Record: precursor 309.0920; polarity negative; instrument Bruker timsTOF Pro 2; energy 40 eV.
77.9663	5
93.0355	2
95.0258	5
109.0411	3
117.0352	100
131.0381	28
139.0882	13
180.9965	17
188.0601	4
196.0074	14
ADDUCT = [M-H]-
FORMULA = C14H18N2O4S
FRAGMENTS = 196.0074 C8H6NO3S-; 180.9965 C8H5O3S-; 117.0352 C8H5O-; 77.9663 NO2S-
SMILES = c1ccc2cc(S(=O)(=O)NC(C(N)=O)C(C)CC)oc2c1
